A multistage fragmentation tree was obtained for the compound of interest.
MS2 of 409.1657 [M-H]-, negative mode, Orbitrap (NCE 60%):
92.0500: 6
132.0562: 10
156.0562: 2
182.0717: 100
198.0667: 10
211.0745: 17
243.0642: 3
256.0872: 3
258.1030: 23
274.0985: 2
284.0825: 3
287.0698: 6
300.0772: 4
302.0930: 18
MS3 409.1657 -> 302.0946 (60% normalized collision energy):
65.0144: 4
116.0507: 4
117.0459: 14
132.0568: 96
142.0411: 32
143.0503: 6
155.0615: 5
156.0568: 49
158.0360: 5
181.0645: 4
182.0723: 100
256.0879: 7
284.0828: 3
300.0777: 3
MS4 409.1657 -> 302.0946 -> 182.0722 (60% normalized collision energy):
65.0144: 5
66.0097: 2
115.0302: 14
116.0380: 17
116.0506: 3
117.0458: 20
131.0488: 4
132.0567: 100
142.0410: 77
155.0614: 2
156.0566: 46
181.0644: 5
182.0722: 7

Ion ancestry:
C25H21N4O2- -(C7H9N)-> C18H12N3O2- -(C7H4O2)-> C11H8N3-
1. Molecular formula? C25H22N4O2
2. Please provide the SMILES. c1cccc(NC(=O)C2=C(C)Nc3nc4ccccc4n3C2c2ccccc2OC)c1
